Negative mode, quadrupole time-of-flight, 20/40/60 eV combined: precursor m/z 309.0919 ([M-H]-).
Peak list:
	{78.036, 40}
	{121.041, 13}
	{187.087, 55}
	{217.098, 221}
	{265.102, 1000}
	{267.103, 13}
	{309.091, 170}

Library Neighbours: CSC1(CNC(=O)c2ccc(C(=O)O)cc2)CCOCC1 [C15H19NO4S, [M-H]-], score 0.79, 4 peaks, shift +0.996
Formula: C14H18N2O4S
Neutral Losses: CO2 (carbon dioxide) to 265.102
Smiles: CSC1(CNC(=O)c2ccc(C(=O)O)nc2)CCOCC1
